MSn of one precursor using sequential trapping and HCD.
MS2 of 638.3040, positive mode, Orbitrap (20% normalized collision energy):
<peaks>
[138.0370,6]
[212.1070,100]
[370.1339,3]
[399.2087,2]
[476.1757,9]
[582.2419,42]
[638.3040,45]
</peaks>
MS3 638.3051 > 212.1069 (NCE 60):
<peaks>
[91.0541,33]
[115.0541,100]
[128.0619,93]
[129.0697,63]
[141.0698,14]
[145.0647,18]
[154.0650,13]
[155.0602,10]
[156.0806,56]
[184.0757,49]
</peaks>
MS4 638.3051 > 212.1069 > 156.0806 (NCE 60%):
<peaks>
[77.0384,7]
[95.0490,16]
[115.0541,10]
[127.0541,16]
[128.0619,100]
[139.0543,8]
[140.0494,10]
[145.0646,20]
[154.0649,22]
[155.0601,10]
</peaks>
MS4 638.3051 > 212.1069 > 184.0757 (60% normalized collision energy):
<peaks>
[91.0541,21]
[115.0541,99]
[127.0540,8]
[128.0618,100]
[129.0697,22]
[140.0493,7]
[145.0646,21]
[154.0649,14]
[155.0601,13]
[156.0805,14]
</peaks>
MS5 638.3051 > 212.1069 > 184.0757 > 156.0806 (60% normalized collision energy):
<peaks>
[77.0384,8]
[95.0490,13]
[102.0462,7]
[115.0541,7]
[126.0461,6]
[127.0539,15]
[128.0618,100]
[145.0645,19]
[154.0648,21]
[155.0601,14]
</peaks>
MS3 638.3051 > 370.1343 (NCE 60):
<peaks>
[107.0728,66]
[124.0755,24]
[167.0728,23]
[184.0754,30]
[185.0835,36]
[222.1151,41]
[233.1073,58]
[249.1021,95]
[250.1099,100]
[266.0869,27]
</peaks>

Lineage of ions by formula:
C38H44N3O4S+ -(C24H30N2O3S)-> C14H14NO+ -(C3H4O)-> C11H10N+
C38H44N3O4S+ -(C24H30N2O3S)-> C14H14NO+ -(C2H4)-> C12H10NO+ -(CO)-> C11H10N+
ADDUCT: [M+H]+
FORMULA: C38H43N3O4S
SMILES: CCOc1ccc(-c2ccc(Cn3c(CC(C)(C)C(=O)O)c(SC(C)(C)C)c4cc(OCc5ccc(C)cn5)ccc43)cc2)cn1
NAME: Fiboflapon
